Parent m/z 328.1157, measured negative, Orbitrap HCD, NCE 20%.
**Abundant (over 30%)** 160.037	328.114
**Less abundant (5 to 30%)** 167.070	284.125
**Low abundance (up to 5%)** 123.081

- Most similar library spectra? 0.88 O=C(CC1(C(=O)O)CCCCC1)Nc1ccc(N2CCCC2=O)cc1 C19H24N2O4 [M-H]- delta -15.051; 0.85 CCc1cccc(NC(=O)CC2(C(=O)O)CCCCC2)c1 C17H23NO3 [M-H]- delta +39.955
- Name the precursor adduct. [M-H]-
- Formulas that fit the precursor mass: C14H23N3O2S2 (-0.6 ppm), C13H25ClFNO3S (+0.6 ppm), C14H20F5NS (-2.1 ppm), C16H18F3NO3 (-2.7 ppm), C14H17F6NO (+4.7 ppm); 27 CHNOPSFCl formulas within 5 ppm
- What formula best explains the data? C16H18F3NO3
- The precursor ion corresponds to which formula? C16H17F3NO3-
- Major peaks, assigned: 284.125 C15H17F3NO-, 160.037 C7H5F3N-, 123.081 C8H11O-
- Mass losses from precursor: CO2 (carbon dioxide) to 284.125
- Rings/DBs: 7
- Assigned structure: O=C(O)CC1(CC(=O)Nc2ccc(C(F)(F)F)cc2)CCCC1
